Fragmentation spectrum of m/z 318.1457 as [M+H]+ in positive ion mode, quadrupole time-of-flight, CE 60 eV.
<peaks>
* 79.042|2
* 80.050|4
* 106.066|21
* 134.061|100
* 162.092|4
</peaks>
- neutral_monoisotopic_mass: 317.1376
- Candidate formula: C16H19N3O4
- What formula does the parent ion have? C16H20N3O4+
- Label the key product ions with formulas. 134.061 C8H8NO+, 106.066 C7H8N+, 80.050 C5H6N+
- Detected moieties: amide, methoxy, pyridine
- Translate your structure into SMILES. c1(C2OCCCC2NC(=O)c2cc(COC)on2)ccncc1
